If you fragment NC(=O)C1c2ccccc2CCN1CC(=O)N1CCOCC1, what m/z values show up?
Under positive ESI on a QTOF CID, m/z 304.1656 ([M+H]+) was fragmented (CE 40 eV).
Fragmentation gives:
259.1444	100
172.0762	12
146.0968	20
144.0812	18
132.0812	25
128.0710	2
117.0689	4
115.0544	3
100.0761	9
